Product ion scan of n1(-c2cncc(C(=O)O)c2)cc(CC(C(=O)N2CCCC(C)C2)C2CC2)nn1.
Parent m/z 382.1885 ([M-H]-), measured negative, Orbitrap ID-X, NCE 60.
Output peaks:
81.0340;0.29
93.0457;0.03
117.0453;1.00
134.0605;0.34
162.0667;0.42
169.0404;0.03
261.1716;0.12
